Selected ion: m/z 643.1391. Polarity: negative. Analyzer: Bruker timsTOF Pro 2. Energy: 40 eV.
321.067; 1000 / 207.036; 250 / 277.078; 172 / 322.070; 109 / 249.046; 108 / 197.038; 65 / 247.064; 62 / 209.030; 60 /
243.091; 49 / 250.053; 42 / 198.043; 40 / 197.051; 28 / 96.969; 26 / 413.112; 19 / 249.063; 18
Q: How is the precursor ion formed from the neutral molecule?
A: [2M-H]-
Q: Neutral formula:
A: C13H14N4O4S
Q: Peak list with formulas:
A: 207.036 C8H7N4OS-
Q: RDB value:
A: 9
Q: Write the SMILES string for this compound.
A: O=C(O)Cn1ccc(NC(=O)c2csc(C3CCCO3)n2)n1
